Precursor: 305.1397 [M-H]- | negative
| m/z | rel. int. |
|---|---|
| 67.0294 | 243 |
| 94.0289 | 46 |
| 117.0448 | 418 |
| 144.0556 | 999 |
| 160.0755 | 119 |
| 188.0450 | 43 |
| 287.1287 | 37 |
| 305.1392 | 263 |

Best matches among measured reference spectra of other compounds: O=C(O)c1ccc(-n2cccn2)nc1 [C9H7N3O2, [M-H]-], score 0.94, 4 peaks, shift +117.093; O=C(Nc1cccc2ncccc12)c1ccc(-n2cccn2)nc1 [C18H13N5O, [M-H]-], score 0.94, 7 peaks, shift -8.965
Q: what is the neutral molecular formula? C18H18N4O
Product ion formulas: 287.1287 C18H15N4-; 144.0556 C8H6N3-; 67.0294 C3H3N2-
Equivalents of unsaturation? 12
Please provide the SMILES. Cc1cc(C)c(NC(=O)c2ccc(-n3cccn3)nc2)c(C)c1
Instrument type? Orbitrap ID-X
Energy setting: NCE 30
